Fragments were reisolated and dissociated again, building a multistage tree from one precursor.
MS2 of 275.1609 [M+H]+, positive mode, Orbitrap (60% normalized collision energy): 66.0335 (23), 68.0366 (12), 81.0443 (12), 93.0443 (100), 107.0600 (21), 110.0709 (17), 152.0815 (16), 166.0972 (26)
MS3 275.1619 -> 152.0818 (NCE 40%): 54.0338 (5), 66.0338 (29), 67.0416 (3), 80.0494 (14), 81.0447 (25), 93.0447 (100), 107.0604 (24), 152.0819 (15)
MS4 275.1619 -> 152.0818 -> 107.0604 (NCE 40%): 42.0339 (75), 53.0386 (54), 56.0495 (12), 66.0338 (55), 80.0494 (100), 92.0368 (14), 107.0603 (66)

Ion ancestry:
C13H19N6O+ -(C6H9N3)-> C7H10N3O+ -(CH3NO)-> C6H7N2+
formula	C13H18N6O
smiles	COCc1nc(C)cc(N2CC(c3n[nH]c(C)n3)C2)n1
